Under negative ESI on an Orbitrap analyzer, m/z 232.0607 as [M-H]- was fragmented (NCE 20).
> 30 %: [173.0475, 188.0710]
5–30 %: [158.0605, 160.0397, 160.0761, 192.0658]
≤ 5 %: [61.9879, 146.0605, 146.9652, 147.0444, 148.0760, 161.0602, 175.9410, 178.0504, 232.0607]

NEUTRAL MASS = 233.0688
FORMULA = C12H11NO4
GROUPS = carboxylic acid; imide; benzene ring
SMILES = c1cc(C)cc2c1C(=O)N(C(C)C(=O)O)C2=O
